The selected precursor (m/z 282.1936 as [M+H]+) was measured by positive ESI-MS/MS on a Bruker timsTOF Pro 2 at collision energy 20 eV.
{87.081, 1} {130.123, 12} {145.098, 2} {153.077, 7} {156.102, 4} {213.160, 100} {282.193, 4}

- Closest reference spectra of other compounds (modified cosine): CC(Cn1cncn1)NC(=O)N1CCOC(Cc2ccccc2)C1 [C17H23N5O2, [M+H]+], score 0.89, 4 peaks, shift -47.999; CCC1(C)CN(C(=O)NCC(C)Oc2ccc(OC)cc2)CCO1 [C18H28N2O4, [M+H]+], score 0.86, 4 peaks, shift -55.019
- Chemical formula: C13H23N5O2
- Structure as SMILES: CCC1(C)CN(C(=O)NC(C)Cn2cncn2)CCO1
